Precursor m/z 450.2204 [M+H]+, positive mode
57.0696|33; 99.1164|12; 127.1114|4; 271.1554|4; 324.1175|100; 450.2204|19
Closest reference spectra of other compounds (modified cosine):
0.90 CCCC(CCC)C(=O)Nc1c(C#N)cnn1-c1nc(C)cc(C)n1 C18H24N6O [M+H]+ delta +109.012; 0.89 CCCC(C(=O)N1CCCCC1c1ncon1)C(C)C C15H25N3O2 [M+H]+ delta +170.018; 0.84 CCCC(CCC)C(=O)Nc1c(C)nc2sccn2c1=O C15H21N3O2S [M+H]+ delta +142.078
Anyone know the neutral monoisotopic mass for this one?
449.2148
Which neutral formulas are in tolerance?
C23H29F2N3O4 (+1.1 ppm), C15H33F2N5O6S (+2.6 ppm), C23H32FN3O3S (-3.8 ppm), C15H34ClF2N7O2S (-4.5 ppm); 73 CHNOPSFCl formulas within 5 ppm
Formula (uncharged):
C23H32FN3O3S
Determine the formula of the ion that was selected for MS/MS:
C23H33FN3O3S+
Note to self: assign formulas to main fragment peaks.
324.1175 C15H19FN3O2S+; 127.1114 C8H15O+; 99.1164 C7H15+; 57.0696 C4H9+
Translate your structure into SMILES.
CCCC(CCC)C(=O)N1CCCN(C2=NS(=O)(=O)C(c3ccc(F)cc3)=C2C)CC1
Title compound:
1-{4-[5-(4-FLUOROPHENYL)-4-METHYL-1,1-DIOXIDO-3-ISOTHIAZOLYL]-1,4-DIAZEPAN-1-YL}-2-PROPYL-1-PENTANONE
Which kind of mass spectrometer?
Orbitrap ID-X
Energy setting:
20% (normalized)
